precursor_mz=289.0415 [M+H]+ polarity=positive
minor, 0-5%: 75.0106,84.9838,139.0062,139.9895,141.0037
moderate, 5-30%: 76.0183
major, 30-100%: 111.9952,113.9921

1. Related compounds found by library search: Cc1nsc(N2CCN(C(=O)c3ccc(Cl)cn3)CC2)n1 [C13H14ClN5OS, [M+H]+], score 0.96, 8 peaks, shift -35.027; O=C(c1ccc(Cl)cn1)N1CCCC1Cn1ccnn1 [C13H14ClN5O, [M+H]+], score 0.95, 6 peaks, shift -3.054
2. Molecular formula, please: C11H13ClN2O3S
3. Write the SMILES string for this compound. CSCCC(NC(=O)c1cc(Cl)ccn1)C(=O)O
4. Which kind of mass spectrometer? Bruker timsTOF Pro 2
5. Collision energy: 60 eV
6. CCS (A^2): 162.0
